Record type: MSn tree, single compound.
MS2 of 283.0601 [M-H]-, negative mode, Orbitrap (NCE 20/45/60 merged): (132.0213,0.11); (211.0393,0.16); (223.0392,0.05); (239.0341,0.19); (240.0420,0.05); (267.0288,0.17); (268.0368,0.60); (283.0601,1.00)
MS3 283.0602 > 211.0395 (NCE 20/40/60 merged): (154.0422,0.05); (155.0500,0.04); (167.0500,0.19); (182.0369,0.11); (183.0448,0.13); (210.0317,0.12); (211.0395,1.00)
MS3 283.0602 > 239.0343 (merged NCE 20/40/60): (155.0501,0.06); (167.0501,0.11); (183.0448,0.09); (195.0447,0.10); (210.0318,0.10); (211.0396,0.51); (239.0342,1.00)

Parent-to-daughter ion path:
C16H11O5- -(C2H4O)-> C14H7O4-
formula: C16H12O5
smiles: COc1ccc(-c2coc3cc(O)cc(O)c3c2=O)cc1
name: biochanin A
